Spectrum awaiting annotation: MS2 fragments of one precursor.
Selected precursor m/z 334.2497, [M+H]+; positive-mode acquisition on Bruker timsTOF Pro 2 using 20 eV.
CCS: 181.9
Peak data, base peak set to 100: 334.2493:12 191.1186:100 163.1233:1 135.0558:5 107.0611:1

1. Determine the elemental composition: C19H31N3O2
2. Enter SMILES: CCCOC1CCCN(C(=O)c2cnn(C(C)CC)c2C2CC2)C1
